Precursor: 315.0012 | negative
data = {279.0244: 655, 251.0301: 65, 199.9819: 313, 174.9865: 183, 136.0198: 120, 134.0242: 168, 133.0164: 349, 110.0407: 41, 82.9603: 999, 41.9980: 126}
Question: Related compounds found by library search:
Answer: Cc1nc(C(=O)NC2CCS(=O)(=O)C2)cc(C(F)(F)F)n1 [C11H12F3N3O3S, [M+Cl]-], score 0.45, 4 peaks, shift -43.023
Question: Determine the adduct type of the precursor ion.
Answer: [M+Cl]-
Question: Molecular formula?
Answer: C12H9FN2O3S
Question: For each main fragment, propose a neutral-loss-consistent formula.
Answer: 279.0244 C12H8FN2O3S-, 199.9819 C7H3FNO3S-, 82.9603 FO2S-
Question: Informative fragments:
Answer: 41.9980 = cyanate
Question: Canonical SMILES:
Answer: c1cc(S(=O)(=O)F)ccc1NC(=O)c1ccncc1
Question: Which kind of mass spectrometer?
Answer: Orbitrap ID-X
Question: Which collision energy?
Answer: 60% (normalized)
